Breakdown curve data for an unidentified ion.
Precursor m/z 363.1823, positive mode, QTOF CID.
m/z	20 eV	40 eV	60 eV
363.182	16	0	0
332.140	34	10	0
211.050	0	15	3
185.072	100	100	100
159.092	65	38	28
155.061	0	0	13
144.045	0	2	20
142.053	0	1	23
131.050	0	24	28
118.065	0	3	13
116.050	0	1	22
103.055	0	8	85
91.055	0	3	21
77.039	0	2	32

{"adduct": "[M+H]+", "fragments": "332.140 C20H18N3O2+; 185.072 C11H9N2O+; 159.092 C10H11N2+; 155.061 C10H7N2+; 144.045 C9H6NO+; 142.053 C9H6N2+; 131.050 C9H7O+; 118.065 C8H8N+", "formula": "C21H22N4O2", "smiles": "CNC(=O)c1cccc(CCNC(=O)c2cn(C)nc2-c2ccccc2)c1"}
